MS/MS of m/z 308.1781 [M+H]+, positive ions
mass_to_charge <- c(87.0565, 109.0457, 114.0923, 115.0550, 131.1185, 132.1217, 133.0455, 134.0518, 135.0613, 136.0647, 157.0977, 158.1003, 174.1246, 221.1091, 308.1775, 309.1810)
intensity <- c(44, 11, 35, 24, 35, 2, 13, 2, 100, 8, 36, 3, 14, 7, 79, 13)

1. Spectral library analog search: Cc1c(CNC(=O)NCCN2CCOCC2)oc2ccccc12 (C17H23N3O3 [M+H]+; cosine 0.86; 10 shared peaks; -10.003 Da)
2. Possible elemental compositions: C13H23F2N3O3 (+0.2 ppm), C18H26ClNO (+1.7 ppm), C16H22FN3O2 (+4.0 ppm), C13H26FN3O2S (-7.0 ppm), C9H19F2N9O (+9.0 ppm); 19 CHNOPSFCl formulas within 10 ppm
3. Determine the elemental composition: C16H22FN3O2
4. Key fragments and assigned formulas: 174.1246 C7H16N3O2+; 157.0977 C7H13N2O2+; 135.0613 C9H8F+; 133.0455 C9H6F+; 131.1185 C6H15N2O+; 114.0923 C6H12NO+; 109.0457 C7H6F+; 87.0565 C3H7N2O+
5. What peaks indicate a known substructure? 109.0457 = fluorobenzyl
6. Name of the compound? 3-(5-fluoro-2,3-dihydro-1H-inden-1-yl)-1-[2-(morpholin-4-yl)ethyl]urea
7. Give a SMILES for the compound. O=C(NCCN1CCOCC1)NC1CCc2cc(F)ccc21
8. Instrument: Bruker timsTOF Pro 2
9. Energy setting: stepped 20/40/60 eV
10. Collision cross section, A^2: 175.0
